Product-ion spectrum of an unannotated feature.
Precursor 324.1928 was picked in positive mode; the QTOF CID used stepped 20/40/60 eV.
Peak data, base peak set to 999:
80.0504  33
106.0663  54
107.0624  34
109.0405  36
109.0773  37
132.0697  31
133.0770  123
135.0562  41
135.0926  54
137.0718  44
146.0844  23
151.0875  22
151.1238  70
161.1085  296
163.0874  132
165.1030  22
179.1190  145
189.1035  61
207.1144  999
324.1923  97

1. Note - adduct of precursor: [M+H]+
2. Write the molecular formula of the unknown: C16H25N3O4
3. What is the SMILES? CCn1cc(C(=O)NC2COCC2OC)c(C2CCOCC2)n1
